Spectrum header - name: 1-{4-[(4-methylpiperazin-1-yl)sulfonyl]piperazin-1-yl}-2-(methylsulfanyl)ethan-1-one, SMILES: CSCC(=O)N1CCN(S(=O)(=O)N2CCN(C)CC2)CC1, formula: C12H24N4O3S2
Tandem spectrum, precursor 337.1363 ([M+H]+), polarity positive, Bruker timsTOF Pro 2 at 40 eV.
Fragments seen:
Intense, over 30%: 99.0925 / 163.0543
Moderate, 5 to 30%: 70.0659 / 97.0769 / 98.0846 / 165.0497
Faint, up to 5%: 72.0811 / 84.0686
CCS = 166.8
